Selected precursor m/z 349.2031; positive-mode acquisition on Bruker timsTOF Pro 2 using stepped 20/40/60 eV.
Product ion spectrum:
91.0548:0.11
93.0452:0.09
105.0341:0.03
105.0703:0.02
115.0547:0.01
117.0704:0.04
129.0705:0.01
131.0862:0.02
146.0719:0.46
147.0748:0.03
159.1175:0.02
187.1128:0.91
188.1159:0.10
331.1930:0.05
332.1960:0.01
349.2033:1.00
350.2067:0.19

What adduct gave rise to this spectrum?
[M+H]+
Exact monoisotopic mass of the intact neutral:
348.1950
Which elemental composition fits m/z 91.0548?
C7H7+
Which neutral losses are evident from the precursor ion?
H2O (water) to 331.1930
Peaks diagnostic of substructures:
105.0341 = benzoyl; 91.0548 = benzyl/tropylium
Write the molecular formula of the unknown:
C21H24N4O
IHD?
12
Common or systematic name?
4-cyclohexyl-N-(2-{[1,2,4]triazolo[4,3-a]pyridin-3-yl}ethyl)benzamide
What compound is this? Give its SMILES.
O=C(NCCc1nnc2ccccn12)c1ccc(C2CCCCC2)cc1
